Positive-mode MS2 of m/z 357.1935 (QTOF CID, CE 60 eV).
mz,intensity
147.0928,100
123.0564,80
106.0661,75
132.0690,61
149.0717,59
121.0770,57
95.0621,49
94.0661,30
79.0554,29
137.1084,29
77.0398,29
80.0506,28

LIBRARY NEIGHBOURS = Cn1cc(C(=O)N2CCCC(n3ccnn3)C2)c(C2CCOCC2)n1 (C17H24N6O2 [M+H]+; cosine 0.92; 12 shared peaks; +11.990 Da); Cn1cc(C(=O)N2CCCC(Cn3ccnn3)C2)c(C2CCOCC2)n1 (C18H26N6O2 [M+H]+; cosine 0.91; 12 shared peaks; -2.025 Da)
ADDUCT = [M+H]+
NEUTRAL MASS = 356.1848
CANDIDATE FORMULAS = C19H24N4O3 (+3.9 ppm), C16H26ClFN6 (-8.2 ppm), C16H30F2O4S (+8.2 ppm), C19H27ClF2N2 (+8.8 ppm); 48 CHNOPSFCl formulas within 10 ppm
FORMULA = C19H24N4O3
FRAGMENTS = 147.0928 C9H11N2+; 123.0564 C6H7N2O+; 106.0661 C7H8N+
SMILES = Cn1cc(C(=O)N2CCC(Oc3ccccn3)C2)c(C2CCOCC2)n1
